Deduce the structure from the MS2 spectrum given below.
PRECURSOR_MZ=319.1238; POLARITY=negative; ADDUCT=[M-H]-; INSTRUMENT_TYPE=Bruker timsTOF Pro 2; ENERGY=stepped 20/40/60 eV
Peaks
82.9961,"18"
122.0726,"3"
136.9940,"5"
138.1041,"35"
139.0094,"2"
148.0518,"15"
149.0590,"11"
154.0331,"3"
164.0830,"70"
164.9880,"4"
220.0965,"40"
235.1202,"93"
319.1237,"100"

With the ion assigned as [M-H]-, the free molecule has mass 319.1238 + 1.0073 = 320.1311.
For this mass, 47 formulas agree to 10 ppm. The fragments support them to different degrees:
C15H20N4O2S +1.2 ppm, 100%
C13H22FN2O4P +3.0 ppm, 100%
C10H21ClN8S +3.9 ppm, 100%
C13H25N2O3PS -4.0 ppm, 100%
C12H18F2N4O4 +4.6 ppm, 100%
On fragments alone C15H20N4O2S and C10H21ClN8S are a draw. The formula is C15H20N4O2S (+1.2 ppm, RDBE 8).
Assign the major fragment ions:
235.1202 C11H15N4O2-, loss of C4H4S
220.0965 C10H12N4O2-, loss of C5H7S
164.0830 C8H10N3O-, loss of C7H9NOS
148.0518 C7H6N3O-, loss of C8H13NOS
138.1041 C7H12N3-, loss of C8H7NO2S
82.9961 C4H3S-, loss of C11H16N4O2
Candidate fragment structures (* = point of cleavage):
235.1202 *C(=O)N(C)CC(=O)Nc1cc(C(C)(C)C)n[nH]1
164.0830 *C(=O)Nc1cc(C(C)(C)C)n[nH]1
138.1041 *Nc1cc(C(C)(C)C)n[nH]1
82.9961 *c1cccs1
The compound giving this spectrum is N-(3-tert-butyl-1H-pyrazol-5-yl)-2-[N-methyl-1-(thiophen-2-yl)formamido]acetamide, C15H20N4O2S, SMILES CN(CC(=O)Nc1cc(C(C)(C)C)n[nH]1)C(=O)c1cccs1.
Isomers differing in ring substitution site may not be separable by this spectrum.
